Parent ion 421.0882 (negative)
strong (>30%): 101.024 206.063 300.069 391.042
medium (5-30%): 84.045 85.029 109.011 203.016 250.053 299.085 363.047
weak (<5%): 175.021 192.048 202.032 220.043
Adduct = [M-H]-
Formula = C19H22N2O5S2
Groups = amide; methoxy; aniline nitrogen; sulfonamide; benzene ring; thiophene
Smiles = COc1ccc(NS(=O)(=O)c2cc3c(s2)CCN(C(=O)C2CC2)C3)cc1OC
Name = 5-CYCLOPROPANECARBONYL-N-(3,4-DIMETHOXYPHENYL)-4H,5H,6H,7H-THIENO[3,2-C]PYRIDINE-2-SULFONAMIDE
Instrument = Orbitrap ID-X
Collision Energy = NCE 60
